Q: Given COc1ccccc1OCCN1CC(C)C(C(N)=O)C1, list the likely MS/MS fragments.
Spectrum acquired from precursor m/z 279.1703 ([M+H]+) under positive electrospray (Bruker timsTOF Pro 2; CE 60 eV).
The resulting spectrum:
peak_mz,norm. int.,assignment
68.049,58,C4H6N+
77.038,81,C6H5+
82.065,40,C5H8N+
83.049,83,C5H7O+
84.081,38,C5H10N+
91.055,45,C7H7+
94.066,61,C6H8N+
95.073,51,C6H9N+
96.081,100,C6H10N+
108.081,32,C7H10N+
110.097,79,C7H12N+
121.029,56,C7H5O2+
